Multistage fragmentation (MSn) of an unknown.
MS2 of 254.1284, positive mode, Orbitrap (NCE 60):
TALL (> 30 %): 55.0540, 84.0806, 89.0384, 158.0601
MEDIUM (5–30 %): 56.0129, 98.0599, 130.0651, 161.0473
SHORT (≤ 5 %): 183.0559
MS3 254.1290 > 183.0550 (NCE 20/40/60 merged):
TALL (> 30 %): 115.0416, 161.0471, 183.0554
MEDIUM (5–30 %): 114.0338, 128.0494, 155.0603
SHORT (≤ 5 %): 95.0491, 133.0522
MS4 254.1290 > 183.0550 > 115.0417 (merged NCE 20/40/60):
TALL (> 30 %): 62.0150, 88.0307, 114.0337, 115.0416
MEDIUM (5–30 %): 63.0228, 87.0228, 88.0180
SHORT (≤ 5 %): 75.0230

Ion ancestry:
C15H16N3O+ -(C4H9N)-> C11H7N2O+ -(C3H2NO)-> C8H5N+
Q: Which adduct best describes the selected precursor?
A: [M+H]+
Q: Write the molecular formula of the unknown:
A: C15H15N3O
Q: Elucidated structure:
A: N#CCn1c(C(=O)N2CCCC2)cc2ccccc21
